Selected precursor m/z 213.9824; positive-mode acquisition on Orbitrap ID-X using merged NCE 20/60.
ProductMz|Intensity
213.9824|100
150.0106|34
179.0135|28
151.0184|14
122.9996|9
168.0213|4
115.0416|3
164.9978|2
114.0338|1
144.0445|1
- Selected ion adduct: [M+H]+
- Candidate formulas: C4H2ClF2N3O3 (-0.7 ppm), C9H5Cl2NO (+1.4 ppm), C5H6ClFNO3P (-3.1 ppm), C6H4N3O2PS (-5.0 ppm); 7 CHNOPSFCl formulas within 5 ppm
- Which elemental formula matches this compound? C9H5Cl2NO
- Elemental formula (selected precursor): C9H6Cl2NO+
- Formula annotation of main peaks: 179.0135 C9H6ClNO+; 151.0184 C8H6ClN+; 150.0106 C8H5ClN+; 115.0416 C8H5N+
- Name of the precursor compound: chloroxine
- Write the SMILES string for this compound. Oc1c(Cl)cc(Cl)c2cccnc12
